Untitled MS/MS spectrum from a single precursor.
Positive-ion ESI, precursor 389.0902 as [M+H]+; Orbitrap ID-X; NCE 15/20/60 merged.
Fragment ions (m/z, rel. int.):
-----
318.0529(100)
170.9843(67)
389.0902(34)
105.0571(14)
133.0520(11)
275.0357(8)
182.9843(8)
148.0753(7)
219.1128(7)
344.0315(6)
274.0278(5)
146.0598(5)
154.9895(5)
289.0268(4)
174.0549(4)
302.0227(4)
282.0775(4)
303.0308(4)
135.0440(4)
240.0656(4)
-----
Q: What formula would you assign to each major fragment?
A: 344.0315 C17H11ClNO5+; 318.0529 C16H13ClNO4+; 302.0227 C15H9ClNO4+; 274.0278 C14H9ClNO3+; 219.1128 C12H15N2O2+; 174.0549 C10H8NO2+; 148.0753 C9H10NO+; 146.0598 C9H8NO+
Q: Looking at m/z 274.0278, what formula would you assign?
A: C14H9ClNO3+
Q: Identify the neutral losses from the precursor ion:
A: C2H7N (dimethylamine or ethylamine) to 344.0315
Q: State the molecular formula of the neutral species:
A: C19H17ClN2O5
Q: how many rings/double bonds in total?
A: 12
Q: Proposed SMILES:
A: CCNC(=O)c1noc(-c2cc(Cl)c(O)cc2O)c1-c1ccc(OC)cc1
